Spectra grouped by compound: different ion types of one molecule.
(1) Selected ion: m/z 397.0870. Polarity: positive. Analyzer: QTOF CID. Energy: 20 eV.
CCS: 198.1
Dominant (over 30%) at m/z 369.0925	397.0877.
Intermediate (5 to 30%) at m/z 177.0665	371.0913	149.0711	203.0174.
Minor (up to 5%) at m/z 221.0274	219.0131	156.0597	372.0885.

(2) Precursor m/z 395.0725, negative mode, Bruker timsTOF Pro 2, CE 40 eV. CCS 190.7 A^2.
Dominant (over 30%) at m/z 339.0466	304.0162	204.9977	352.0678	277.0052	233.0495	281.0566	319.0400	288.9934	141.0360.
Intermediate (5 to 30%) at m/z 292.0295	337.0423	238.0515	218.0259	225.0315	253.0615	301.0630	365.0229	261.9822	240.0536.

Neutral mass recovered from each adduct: 396.0797 from 397.0870 as [M+H]+; 396.0798 from 395.0725 as [M-H]-.
Question: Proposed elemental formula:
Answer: C17H17FN2O6S
Question: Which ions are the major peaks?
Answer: from the [M-H]- precursor, 352.0678 C16H15FNO5S-; 339.0466 C14H12FN2O5S-; 304.0162 C13H8N2O5S-; 204.9977 C7H6FO4S-; 141.0360 C7H6FO2-
Question: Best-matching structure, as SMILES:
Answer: c1cc2c(cc1NS(=O)(=O)c1cc(OC)c(OC)cc1F)NC(=O)C(C)O2
